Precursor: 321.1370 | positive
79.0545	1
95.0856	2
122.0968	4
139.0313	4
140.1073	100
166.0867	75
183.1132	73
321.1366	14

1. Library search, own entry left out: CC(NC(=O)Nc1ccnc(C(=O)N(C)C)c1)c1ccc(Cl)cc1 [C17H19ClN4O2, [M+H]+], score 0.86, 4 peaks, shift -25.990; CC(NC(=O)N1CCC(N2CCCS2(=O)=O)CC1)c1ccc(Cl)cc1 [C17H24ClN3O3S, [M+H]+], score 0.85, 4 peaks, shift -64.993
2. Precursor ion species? [M+H]+
3. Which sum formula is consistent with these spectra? C17H21ClN2O2
4. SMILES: CC(NC(=O)N1CC2C3CCC(O3)C2C1)c1cccc(Cl)c1
5. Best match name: N-[1-(3-chlorophenyl)ethyl]-10-oxa-4-azatricyclo[5.2.1.0,2,6]decane-4-carboxamide
6. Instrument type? Bruker timsTOF Pro 2
7. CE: 20 eV
8. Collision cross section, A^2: 176.6
